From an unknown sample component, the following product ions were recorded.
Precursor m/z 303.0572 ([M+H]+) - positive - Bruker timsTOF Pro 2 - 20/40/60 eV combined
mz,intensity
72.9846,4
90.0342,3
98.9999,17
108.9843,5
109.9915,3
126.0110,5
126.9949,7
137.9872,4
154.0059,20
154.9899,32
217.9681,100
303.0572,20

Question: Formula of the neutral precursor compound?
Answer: C12H15ClN2O3S
Question: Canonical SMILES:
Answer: C=C(C)CN(C)C(=O)c1ccc(S(N)(=O)=O)cc1Cl
